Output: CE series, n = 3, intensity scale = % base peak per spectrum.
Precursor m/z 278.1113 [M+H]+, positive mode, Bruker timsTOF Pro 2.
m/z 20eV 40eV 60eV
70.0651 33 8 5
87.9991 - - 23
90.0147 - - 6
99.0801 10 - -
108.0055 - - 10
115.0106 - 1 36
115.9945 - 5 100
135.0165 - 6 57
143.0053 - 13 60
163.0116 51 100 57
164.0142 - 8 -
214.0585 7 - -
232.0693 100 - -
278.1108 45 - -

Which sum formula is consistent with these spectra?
C11H14F3N3O2
Structural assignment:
CCOC1CC(NC(=O)c2nc[nH]c2C(F)(F)F)C1
Name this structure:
N-[(1s,3s)-3-ethoxycyclobutyl]-5-(trifluoromethyl)-1H-imidazole-4-carboxamide
